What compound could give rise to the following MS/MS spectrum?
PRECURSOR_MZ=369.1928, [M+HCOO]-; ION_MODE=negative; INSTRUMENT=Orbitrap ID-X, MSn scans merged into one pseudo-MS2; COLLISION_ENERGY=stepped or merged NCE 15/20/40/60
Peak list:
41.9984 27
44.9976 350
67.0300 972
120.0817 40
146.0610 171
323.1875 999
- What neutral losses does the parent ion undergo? CH2O2 (formic acid from the adduct) to 323.1875
- Which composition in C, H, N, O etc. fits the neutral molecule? C19H24N4O
- Top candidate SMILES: c1cnn(C2CC3CCC(C2)N3C(=O)Nc2ccc(C)c(C)c2)c1
